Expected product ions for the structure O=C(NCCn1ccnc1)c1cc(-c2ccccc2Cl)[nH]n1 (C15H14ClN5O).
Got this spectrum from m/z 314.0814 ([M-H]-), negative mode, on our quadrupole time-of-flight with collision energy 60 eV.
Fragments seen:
65.015 11 C3HN2-
67.031 100 C3H3N2-
114.035 6
141.047 10
202.019 11 C10H5ClN3-
216.030 4
CCS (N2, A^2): 178.8
